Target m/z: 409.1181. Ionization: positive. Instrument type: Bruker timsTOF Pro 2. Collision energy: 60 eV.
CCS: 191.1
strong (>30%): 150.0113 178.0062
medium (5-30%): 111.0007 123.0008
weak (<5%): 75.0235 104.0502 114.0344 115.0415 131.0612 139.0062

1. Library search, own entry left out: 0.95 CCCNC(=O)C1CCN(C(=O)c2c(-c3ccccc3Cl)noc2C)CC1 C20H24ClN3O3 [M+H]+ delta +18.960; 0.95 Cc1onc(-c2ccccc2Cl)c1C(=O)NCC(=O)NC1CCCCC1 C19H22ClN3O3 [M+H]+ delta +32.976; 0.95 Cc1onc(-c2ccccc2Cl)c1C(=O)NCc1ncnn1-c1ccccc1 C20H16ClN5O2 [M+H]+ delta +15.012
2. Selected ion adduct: [M+H]+
3. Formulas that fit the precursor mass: C25H16N2O4 (-0.4 ppm), C11H26Cl2N6O4S (-1.2 ppm), C20H17ClN6O2 (+1.6 ppm), C21H23F2O2PS (-4.0 ppm), C10H20F4N8OS2 (-7.2 ppm); 208 CHNOPSFCl formulas within 10 ppm
4. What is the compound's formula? C20H17ClN6O2
5. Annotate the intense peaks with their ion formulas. 178.0062 C9H5ClNO+; 150.0113 C8H5ClN+; 111.0007 C6H4Cl+
6. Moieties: amide; benzene ring; aryl chloride
7. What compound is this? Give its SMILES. c1ccccc1-n1nnnc1CNC(=O)c1c(-c2ccccc2Cl)noc1CC
